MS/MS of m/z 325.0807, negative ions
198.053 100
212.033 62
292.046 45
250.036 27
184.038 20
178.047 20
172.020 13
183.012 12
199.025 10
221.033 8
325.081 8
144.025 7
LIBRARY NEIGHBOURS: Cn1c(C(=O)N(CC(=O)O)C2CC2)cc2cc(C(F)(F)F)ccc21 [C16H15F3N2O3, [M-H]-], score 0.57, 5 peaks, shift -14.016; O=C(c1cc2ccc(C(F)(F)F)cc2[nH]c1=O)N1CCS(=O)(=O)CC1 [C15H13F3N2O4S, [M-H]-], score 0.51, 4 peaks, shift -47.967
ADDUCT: [M-H]-
CANDIDATE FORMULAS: C10H19N2O8P (+0.2 ppm), C7H15ClF4N6O2 (-0.4 ppm), C15H13F3N2O3 (+0.5 ppm), C7H17F3N4O5S (+2.5 ppm), C12H23ClN2O2S2 (-3.0 ppm); 41 CHNOPSFCl formulas within 5 ppm
FORMULA: C15H13F3N2O3
RDBE: 9
SMILES: CC1(O)CN(C(=O)c2cc3ccc(C(F)(F)F)cc3[nH]c2=O)C1
INSTRUMENT: Orbitrap ID-X, MSn scans merged into one pseudo-MS2
COLLISION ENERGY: stepped or merged NCE 20/40/45/60
